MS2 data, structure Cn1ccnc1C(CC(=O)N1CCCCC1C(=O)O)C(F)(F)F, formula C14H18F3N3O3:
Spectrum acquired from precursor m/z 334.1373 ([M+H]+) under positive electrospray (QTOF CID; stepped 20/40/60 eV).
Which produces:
WEAK (≤ 5 %): 107.0610 | MEDIUM (5–30 %): 137.0517 157.0580 163.0486 [C6H6F3N2+] 177.0642 [C7H8F3N2+] 223.0699 334.1380 [C14H19F3N3O3+] | STRONG (> 30 %): 205.0597 [C10H9N2O3+]
